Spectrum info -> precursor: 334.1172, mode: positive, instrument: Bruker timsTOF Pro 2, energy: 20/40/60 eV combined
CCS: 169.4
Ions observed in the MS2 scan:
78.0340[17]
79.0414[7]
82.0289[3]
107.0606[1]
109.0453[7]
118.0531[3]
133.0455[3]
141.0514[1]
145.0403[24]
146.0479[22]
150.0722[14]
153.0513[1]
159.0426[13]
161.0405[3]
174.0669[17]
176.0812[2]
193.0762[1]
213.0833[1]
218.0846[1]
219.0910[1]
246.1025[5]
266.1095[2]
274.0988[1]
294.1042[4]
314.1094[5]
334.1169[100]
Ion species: [M+H]+. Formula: C17H14F3N3O. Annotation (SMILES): CN(Cc1ccccc1C(F)(F)F)c1cc(=O)n2ccccc2n1. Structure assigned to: 2-[methyl({[2-(trifluoromethyl)phenyl]methyl})amino]-4H-pyrido[1,2-a]pyrimidin-4-one.
